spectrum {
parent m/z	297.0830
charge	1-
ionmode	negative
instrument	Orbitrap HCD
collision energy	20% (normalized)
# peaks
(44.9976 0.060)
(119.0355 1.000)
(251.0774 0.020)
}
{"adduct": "[M+HCOO]-", "candidate_formulas": "C9H16O8 (+1.1 ppm), C11H13FN4S (+1.2 ppm), C10H20O3S2 (-2.3 ppm), C10H12N4O4 (-4.2 ppm); 9 CHNOPSFCl formulas within 5 ppm", "formula": "C10H12N4O4", "precursor_ion": "C11H13N4O6-", "np_class": "Carbohydrates > Nucleosides", "smiles": "OCC1OC(n2cnc3cncnc32)C(O)C1O", "name": "Nebularine", "reported_from": "Phellinus igniarius, Streptomyces yokosukanensis, Streptomyces sparsogenes"}
